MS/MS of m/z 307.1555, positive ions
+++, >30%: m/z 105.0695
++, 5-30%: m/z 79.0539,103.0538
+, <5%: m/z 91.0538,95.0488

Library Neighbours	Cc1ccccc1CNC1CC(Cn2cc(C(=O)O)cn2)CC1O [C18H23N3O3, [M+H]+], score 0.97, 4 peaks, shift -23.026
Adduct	[M+H]+
Formula	C18H18N4O
Fragments	105.0695 C8H9+; 103.0538 C8H7+; 91.0538 C7H7+; 79.0539 C6H7+
Diagnostic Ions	91.0538 = benzyl/tropylium
Rdbe	12
Smiles	c1(Cc2n[nH]c(NCCc3ccccc3)nc2=O)ccccc1
Instrument	Orbitrap ID-X
Collision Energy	NCE 60
